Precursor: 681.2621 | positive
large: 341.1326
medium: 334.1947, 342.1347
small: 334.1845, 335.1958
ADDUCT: [2M+H]+
FORMULA: C14H15F3N6O
INSTRUMENT: Bruker timsTOF Pro 2
COLLISION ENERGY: 20 eV
CCS: 242.4
